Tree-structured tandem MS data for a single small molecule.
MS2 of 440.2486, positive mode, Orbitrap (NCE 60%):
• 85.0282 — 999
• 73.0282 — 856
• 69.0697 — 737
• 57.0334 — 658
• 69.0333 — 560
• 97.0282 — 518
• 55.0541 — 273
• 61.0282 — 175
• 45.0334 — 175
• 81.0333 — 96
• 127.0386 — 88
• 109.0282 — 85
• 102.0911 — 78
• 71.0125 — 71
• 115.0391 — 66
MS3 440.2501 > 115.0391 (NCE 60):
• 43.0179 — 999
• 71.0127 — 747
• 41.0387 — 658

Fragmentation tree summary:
C19H38NO10+ -(C14H31NO7)-> C5H7O3+
1. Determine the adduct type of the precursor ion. [M+NH4]+
2. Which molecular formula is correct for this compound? C19H34O10
3. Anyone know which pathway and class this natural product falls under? Fatty acids / Fatty acyl glycosides / Fatty acyl glycosides of mono- and disaccharides
4. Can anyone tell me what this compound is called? 1-Octen-3-yl primeveroside
5. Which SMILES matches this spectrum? C=CC(CCCCC)OC1OC(COC2OCC(O)C(O)C2O)C(O)C(O)C1O
6. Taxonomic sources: Sedum sarmentosum, Trifolium subterraneum, Trifolium resupinatum and 2 more
